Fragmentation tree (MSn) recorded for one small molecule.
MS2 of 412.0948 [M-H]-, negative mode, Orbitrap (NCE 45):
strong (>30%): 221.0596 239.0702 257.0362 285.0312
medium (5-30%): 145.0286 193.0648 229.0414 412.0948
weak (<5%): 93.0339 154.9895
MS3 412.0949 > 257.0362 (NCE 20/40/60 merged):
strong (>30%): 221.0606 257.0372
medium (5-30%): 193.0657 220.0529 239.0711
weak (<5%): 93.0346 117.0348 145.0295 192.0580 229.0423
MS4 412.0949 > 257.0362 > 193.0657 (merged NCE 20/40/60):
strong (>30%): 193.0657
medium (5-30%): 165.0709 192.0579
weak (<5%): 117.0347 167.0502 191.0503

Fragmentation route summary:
C22H19ClNO5- -(C7H9NO3)-> C15H10ClO2- -(CHClO)-> C14H9O-
Which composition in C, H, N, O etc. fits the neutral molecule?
C22H20ClNO5
Compound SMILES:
O=C1C(=O)N(CC2CCCO2)C(c2ccc(O)cc2)C1=C(O)c1ccc(Cl)cc1
